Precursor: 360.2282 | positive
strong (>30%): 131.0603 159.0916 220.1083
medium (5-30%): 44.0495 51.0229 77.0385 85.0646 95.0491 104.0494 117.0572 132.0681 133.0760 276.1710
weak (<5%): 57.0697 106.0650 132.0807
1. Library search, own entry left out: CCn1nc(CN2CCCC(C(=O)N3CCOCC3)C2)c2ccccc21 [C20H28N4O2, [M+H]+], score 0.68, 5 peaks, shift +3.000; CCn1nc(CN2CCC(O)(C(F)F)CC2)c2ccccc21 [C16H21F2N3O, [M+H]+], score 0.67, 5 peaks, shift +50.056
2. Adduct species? [M+H]+
3. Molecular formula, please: C20H29N3O3
4. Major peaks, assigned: 220.1083 C11H14N3O2+; 159.0916 C10H11N2+; 131.0603 C8H7N2+
5. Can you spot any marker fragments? 77.0385 = phenyl, 57.0697 = butyl cation
6. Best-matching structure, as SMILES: CC(Cc1cccc2c1cnn2C1CCCCO1)NC(=O)OC(C)(C)C
7. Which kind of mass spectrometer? Orbitrap ID-X, MSn scans merged into one pseudo-MS2
8. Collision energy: stepped or merged NCE 15/20/40/60
